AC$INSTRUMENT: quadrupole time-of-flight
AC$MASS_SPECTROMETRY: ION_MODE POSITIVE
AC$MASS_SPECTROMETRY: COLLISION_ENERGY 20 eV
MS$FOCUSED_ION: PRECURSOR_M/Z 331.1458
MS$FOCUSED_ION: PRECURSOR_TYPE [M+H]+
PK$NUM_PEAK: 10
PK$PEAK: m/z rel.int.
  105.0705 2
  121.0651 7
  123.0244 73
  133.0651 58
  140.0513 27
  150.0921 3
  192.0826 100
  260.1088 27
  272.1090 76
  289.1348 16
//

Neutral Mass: 330.1380
Precursor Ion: C18H20FN2O3+
Fragments: 272.1090 C16H15FNO2+; 192.0826 C11H11FNO+; 123.0244 C7H4FO+
Formula: C18H19FN2O3
Rdbe: 10
Groups: amide; benzene ring; pyrrolidine; furan; aryl fluoride
Smiles: Fc1ccccc1C(=O)N1CCCC1c1ccc(CNC(C)=O)o1
